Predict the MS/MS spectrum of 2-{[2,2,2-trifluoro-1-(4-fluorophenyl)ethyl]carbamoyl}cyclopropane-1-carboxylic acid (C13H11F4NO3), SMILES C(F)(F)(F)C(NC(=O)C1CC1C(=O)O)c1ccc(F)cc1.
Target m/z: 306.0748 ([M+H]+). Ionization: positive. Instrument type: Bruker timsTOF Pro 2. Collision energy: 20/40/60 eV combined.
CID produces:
113.0241 36 C5H5O3+
127.0364 73
177.0332 100
194.0594 8
288.0649 18 C13H10F4NO2+
CCS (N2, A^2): 165.0
